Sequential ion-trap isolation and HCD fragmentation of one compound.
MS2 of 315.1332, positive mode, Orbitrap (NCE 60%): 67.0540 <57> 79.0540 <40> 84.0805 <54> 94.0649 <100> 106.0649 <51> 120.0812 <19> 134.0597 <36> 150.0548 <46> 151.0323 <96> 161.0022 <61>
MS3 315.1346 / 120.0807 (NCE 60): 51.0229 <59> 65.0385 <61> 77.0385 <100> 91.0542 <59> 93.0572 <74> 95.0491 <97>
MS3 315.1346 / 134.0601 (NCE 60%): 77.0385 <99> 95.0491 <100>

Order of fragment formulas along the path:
C17H19N2O4+, minus C9H9NO4 gives C8H10N+
C17H19N2O4+, minus C9H11NO3 gives C8H8NO+
Precursor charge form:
[M+H]+
What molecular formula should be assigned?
C17H18N2O4
Suggested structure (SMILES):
O=C(Nc1ccc2c(c1)COC2)c1coc(C2CCOCC2)n1
